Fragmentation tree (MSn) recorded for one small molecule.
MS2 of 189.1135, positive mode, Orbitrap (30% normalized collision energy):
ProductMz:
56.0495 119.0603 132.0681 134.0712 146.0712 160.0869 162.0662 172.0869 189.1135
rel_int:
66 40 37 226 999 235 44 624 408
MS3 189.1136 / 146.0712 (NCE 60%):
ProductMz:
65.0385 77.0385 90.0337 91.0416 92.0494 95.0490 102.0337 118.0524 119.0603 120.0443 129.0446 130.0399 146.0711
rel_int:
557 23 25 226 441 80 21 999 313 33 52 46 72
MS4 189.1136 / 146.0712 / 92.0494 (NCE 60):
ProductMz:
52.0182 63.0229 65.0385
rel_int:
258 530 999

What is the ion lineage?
C10H13N4+, minus C2H5N gives C8H8N3+, minus C2H2N2 gives C6H6N+
{"adduct": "[M+H]+", "formula": "C10H12N4", "smiles": "NC1CN(c2nc3ccccc3[nH]2)C1"}
